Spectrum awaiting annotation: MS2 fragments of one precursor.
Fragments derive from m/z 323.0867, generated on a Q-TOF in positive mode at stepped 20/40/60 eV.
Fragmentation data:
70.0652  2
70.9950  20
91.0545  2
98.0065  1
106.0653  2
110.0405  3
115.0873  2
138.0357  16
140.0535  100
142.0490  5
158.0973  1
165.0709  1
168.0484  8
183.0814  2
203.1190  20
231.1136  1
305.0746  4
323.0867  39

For [M+H]+ the neutral molecule weighs 323.0867 - 1.0073 = 322.0794.
Formula: C15H15FN2O3S, +2.1 ppm, RDBE 9 (one of 86 candidates at 10 ppm).
Given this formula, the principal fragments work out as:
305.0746 C15H14FN2O2S+, loss of water (H2O)
138.0357 C7H5FNO+, loss of C8H11NO2S
For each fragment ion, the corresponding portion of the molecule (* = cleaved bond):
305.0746 *C(=O)c1cc(NC(=O)Cc2csc(C(C)C)n2)ccc1F
Candidate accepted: CC(C)c1nc(CC(=O)Nc2ccc(F)c(C(=O)O)c2)cs1, C15H15FN2O3S.
